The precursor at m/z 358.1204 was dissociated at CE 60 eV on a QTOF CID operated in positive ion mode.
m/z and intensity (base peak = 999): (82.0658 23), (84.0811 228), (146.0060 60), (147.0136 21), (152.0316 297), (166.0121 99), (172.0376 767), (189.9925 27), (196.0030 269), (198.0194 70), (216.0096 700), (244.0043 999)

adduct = [M+H]+
fragments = 244.0043 C10H5F3NOS+, 216.0096 C9H5F3NS+, 196.0030 C9H4F2NS+, 146.0060 C8H4NS+, 84.0811 C5H10N+
formula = C16H18F3N3OS
smiles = Cc1c(C(=O)N(C)C2CCNCC2)sc2nc(C(F)(F)F)ccc12
